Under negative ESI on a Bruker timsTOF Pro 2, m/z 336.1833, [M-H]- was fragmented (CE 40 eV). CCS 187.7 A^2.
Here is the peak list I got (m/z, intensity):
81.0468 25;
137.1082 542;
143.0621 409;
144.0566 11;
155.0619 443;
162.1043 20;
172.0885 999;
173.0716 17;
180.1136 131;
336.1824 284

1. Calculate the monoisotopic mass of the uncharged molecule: 337.1903
2. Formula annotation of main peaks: 172.0885 C10H10N3-, 155.0619 C10H7N2-, 137.1082 C8H13N2-
3. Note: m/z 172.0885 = C10H10N3-
4. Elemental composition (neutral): C19H23N5O
5. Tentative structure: Cc1c(C(=O)NCc2ccccc2-c2ncc[nH]2)cnn1CC(C)C
